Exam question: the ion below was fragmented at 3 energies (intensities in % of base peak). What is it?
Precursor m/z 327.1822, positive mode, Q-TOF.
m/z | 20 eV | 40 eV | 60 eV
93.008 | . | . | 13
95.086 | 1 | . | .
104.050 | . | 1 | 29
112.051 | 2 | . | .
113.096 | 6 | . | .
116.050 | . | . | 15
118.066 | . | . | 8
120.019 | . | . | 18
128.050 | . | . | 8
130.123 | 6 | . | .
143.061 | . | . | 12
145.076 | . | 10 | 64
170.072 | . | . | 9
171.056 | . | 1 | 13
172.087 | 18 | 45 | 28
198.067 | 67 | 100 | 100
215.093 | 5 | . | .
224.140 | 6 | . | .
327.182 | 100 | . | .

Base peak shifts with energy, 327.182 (C18H23N4O2+) first, then 198.067 (C11H8N3O+) at the top of the ramp.
Adduct: [M+H]+
Interpreted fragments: 198.067 C11H8N3O+; 172.087 C10H10N3+; 120.019 C5H2N3O+
Molecular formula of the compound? C18H22N4O2
Please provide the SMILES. CC(NC(=O)Nc1cnc(-c2ccccc2)nc1)C1CCOCC1
